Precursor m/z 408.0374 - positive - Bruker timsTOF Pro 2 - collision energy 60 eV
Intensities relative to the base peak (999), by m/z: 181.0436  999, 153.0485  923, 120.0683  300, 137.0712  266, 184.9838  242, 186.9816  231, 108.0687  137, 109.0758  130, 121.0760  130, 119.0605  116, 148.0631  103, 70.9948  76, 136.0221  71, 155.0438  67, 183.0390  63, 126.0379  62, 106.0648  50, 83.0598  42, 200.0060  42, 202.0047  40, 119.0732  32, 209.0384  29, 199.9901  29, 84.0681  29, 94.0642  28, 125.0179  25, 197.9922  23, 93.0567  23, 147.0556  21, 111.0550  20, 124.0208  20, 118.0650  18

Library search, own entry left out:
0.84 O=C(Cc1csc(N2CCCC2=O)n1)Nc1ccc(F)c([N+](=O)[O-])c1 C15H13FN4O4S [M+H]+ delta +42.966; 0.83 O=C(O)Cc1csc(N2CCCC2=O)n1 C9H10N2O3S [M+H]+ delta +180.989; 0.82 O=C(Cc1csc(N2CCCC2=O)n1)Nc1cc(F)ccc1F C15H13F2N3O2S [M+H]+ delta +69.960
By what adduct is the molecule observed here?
[M+H]+
Calculate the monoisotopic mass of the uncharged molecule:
407.0303
What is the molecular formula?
C17H18BrN3O2S
Proposed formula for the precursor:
C17H19BrN3O2S+
Major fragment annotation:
200.0060 C8H11BrN+, 184.9838 C7H8BrN+, 181.0436 C8H9N2OS+, 153.0485 C7H9N2S+, 136.0221 C7H6NS+
Annotation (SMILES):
C1CCC(=O)N1c1nc(CC(=O)N(C)c2ccc(C)c(Br)c2)cs1
